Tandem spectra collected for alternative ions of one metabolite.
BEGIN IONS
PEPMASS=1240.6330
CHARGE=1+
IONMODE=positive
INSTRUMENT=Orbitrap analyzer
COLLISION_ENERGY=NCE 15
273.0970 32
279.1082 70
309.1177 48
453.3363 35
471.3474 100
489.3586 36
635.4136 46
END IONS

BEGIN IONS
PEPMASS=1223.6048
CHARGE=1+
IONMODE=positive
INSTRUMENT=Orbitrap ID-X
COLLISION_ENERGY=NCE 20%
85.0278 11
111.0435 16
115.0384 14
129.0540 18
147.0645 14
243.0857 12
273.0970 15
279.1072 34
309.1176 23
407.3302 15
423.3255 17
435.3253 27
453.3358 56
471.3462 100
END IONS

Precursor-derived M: 1222.5992 from 1240.6330 as [M+NH4]+, 1222.5975 from 1223.6048 as [M+H]+.
Formula: C58H94O27
Fragments: from the [M+H]+ precursor, 309.1176 C12H21O9+, 279.1072 C11H19O8+, 273.0970 C12H17O7+, 147.0645 C6H11O4+, 129.0540 C6H9O3+
Smiles: CC1OC(OC2C(OC(=O)C34CCC(C)(C)CC3C3=CCC5C6(C)CC(O)C(OC7OC(CO)C(O)C(O)C7O)C(C)(CO)C6CCC5(C)C3(C)CC4)OC(CO)C(O)C2O)C(O)C(OC2OCC(O)(CO)C2O)C1OC1OCC(O)C(O)C1O
Name: Polygalasaponin V
Reported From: Polygala japonica
